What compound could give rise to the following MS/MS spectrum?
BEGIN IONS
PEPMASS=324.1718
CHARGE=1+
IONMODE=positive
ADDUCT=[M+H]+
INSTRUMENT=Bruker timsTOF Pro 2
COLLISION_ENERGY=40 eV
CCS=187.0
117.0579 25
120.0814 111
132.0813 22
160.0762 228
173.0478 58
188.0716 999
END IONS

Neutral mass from [M+H]+: 324.1718 - 1.0073 = 323.1645 Da.
27 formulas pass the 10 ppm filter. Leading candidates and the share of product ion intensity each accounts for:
C16H22FN3O3 0.0 ppm, 100%
C17H26NO3P -1.6 ppm, 100%
C19H21N3O2 +3.5 ppm, 100%
C16H25N3O2S -6.9 ppm, 100%
Rather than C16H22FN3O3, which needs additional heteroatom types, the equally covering C19H21N3O2 is selected (+3.5 ppm, RDBE 11).
Working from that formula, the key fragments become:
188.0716 C11H10NO2+, loss of C8H12N2
173.0478 C10H7NO2+, loss of C9H15N2
160.0762 C10H10NO+, loss of C9H12N2O
120.0814 C8H10N+, loss of C11H12N2O2
Matched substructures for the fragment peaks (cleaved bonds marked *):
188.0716 *C(=O)c1ccc2c(c1)C(C)(C)C(=O)N2
160.0762 *c1ccc2c(c1)C(C)(C)C(=O)N2
120.0814 *C(C)c1ccc(C)cn1
Solution: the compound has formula C19H21N3O2 and SMILES Cc1ccc(C(C)NC(=O)c2ccc3c(c2)C(C)(C)C(=O)N3)nc1.
